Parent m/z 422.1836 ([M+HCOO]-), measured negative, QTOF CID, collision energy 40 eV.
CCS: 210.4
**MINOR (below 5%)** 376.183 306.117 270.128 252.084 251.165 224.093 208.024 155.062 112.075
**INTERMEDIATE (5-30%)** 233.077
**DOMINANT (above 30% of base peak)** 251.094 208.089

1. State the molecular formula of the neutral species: C21H23N5O2
2. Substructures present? amide; benzene ring; pyridine; pyrrolidine; pyrazole
3. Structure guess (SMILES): O=C(NCCC(=O)N1CCCC1)c1cnc2c(cnn2Cc2ccccc2)c1
